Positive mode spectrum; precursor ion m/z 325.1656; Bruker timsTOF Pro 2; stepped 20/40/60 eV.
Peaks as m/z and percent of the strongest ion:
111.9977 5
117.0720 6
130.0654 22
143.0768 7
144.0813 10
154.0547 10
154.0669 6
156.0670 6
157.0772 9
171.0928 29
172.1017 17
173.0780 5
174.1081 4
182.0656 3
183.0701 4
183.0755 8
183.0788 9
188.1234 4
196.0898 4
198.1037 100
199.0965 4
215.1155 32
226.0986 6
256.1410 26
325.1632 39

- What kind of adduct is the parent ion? [M+H]+
- Mass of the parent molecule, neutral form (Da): 324.1586
- What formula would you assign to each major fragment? 198.1037 C12H12N3+, 171.0928 C11H11N2+, 157.0772 C10H9N2+, 154.0669 C11H8N+, 130.0654 C9H8N+
- Deduce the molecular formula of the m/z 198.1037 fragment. C12H12N3+
- State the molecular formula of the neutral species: C18H20N4O2
- Hydrogen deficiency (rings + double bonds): 11
- Proposed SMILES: Cc1noc(C)c1N(C)C(=O)c1cc(N(C)C)nc2ccccc12
